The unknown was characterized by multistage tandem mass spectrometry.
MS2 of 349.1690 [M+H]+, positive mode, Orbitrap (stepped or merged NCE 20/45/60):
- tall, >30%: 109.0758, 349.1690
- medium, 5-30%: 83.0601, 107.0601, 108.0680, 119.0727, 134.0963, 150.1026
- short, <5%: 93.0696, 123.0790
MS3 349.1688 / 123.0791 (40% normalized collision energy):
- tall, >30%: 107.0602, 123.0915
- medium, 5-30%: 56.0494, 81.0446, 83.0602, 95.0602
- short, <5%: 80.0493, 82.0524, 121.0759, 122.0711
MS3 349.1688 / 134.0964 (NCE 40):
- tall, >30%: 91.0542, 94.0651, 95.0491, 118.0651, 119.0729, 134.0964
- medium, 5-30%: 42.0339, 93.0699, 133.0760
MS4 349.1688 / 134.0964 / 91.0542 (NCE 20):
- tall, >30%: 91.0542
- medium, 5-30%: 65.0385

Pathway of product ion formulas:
C17H25N4O2S+, minus C11H16NO2S gives C6H9N3+
C17H25N4O2S+, minus C8H13N3O2S gives C9H12N+, minus C2H5N gives C7H7+
{"formula": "C17H24N4O2S", "smiles": "Cc1ccc(S(=O)(=O)N2CCC(c3nccn3C)C2)cc1N(C)C"}
